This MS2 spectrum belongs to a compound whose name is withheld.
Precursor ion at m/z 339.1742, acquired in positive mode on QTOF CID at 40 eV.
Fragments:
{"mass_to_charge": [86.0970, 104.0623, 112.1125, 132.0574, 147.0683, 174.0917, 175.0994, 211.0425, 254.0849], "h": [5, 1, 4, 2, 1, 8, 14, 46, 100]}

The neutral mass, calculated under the [M+H]+ assumption, is 339.1742 - 1.0073 = 338.1669 Da.
43 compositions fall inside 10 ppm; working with C17H26N2O3S (+1.5 ppm; RDBE 6).
Fragment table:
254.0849 C12H16NO3S+, loss of piperidine (C5H11N)
211.0425 C10H11O3S+, loss of C7H16N2
175.0994 C11H13NO+, loss of C6H14NO2S
174.0917 C11H12NO+, loss of C6H15NO2S
112.1125 C7H14N+, loss of C10H13NO3S
86.0970 C5H12N+, loss of C12H15NO3S
Substructure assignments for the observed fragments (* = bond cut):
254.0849 *CCNC(=O)c1ccc(CC)c(S(C)(=O)=O)c1
211.0425 *C(=O)c1ccc(CC)c(S(C)(=O)=O)c1
175.0994 *CCNC(=O)c1ccc(CC)c(*)c1
174.0917 *CCNC(=O)c1ccc(CC)c(*)c1
Hit: 4-ethyl-3-methanesulfonyl-N-[2-(piperidin-1-yl)ethyl]benzamide, C17H26N2O3S, CCc1ccc(C(=O)NCCN2CCCCC2)cc1S(C)(=O)=O
